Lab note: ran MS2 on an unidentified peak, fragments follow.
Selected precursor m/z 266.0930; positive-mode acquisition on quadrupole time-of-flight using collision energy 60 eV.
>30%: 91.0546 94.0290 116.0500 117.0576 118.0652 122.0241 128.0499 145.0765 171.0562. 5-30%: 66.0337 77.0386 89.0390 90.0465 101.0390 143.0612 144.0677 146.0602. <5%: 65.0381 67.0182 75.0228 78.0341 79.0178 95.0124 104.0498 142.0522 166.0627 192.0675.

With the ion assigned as [M+H]+, the free molecule has mass 266.0930 - 1.0073 = 265.0857.
How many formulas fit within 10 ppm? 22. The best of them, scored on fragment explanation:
C7H13ClFN7O +1.2 ppm, 97%
C12H12FN3O3 -2.1 ppm, 99%
C15H11N3O2 +2.3 ppm, 99%
C8H8FN9O +8.1 ppm, 92%
Tie-break: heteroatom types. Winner C15H11N3O2 (+2.3 ppm, RDBE 12); runner-up C12H12FN3O3 needs more element kinds.
The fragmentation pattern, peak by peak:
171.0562 C10H7N2O+, loss of C5H5NO
145.0765 C9H9N2+, loss of C6H3NO2
128.0499 C9H6N+, loss of C6H6N2O2
122.0241 C6H4NO2+, loss of C9H8N2
94.0290 C5H4NO+, loss of C10H8N2O
Candidate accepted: c1nc2ccccc2cc1NC(=O)c1ccc(O)nc1, C15H11N3O2.
